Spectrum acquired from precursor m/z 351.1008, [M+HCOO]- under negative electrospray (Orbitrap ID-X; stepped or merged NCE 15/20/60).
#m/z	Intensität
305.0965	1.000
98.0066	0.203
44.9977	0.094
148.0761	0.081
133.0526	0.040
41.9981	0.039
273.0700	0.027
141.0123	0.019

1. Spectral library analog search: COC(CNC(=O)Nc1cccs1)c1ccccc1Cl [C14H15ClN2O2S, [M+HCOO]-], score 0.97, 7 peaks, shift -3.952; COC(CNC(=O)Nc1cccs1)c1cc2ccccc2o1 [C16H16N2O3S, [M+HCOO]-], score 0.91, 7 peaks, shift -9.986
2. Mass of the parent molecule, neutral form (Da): 306.1038
3. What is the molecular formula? C15H18N2O3S
4. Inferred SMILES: COc1cccc(C(CNC(=O)Nc2cccs2)OC)c1
